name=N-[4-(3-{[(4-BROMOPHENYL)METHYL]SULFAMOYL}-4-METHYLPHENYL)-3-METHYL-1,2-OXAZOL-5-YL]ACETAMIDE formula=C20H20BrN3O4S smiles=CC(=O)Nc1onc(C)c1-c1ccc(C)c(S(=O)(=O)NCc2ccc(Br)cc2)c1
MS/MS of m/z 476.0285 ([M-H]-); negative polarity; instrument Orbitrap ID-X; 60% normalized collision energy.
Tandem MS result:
<peaks>
41.9980; 215
63.9618; 425
64.9697; 676
78.9182; 866
116.0499; 90
143.0733; 70
144.0811; 1000
146.0603; 223
146.0968; 105
147.0682; 84
160.0759; 210
169.0762; 71
180.0115; 99
186.0789; 96
187.0867; 451
189.1024; 81
193.0319; 132
208.0427; 116
210.0584; 112
247.9377; 212
</peaks>
